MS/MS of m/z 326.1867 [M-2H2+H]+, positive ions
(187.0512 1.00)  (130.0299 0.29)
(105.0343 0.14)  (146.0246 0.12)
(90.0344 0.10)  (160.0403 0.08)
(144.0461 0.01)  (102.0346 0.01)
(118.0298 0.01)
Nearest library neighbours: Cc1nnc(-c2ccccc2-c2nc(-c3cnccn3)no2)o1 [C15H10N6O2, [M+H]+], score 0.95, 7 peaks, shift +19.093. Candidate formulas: C11H29ClFN7O (+0.3 ppm), C19H27N3O2 (+1.2 ppm), C16H31ClF3N (+3.1 ppm), C16H31N3O2S (-9.0 ppm); 20 CHNOPSFCl formulas within 10 ppm. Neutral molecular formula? C19H27N3O2. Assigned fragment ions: 187.0512 C10H7N2O2+; 130.0299 C8H4NO+; 105.0343 C7H5O+. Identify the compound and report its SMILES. CCC1CN(C(=O)Cc2c[nH]c3ccc(OC)cc23)CC1N(C)C. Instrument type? Bruker timsTOF Pro 2. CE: 40 eV. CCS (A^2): 260.1.
